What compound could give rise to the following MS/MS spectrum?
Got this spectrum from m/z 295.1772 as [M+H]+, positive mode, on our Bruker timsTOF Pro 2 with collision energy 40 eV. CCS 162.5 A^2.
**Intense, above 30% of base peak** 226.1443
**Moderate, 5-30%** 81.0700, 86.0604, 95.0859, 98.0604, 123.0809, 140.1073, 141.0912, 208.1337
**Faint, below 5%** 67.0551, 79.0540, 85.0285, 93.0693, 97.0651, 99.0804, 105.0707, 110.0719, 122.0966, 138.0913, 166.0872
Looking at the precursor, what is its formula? C14H23N4O3+. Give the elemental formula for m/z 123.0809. C8H11O+. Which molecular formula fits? C14H22N4O3. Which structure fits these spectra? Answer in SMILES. c1ncnn1CCCC(=O)N1CCCCC1CCC(=O)O.
